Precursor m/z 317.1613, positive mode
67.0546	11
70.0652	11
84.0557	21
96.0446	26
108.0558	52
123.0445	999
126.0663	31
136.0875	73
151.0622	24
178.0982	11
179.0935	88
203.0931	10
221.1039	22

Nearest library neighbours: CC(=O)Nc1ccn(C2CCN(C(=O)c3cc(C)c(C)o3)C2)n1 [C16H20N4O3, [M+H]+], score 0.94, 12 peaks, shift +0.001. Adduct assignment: [M+H]+. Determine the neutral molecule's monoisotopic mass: 316.1535. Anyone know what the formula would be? C16H20N4O3. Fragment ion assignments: 179.0935 C8H11N4O+, 136.0875 C7H10N3+, 126.0663 C5H8N3O+, 123.0445 C7H7O2+, 108.0558 C5H6N3+. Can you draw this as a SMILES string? CC(=O)Nc1ccn(C2CCN(C(=O)c3oc(C)cc3C)C2)n1. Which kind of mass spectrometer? Bruker timsTOF Pro 2. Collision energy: 40 eV. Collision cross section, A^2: 168.8.
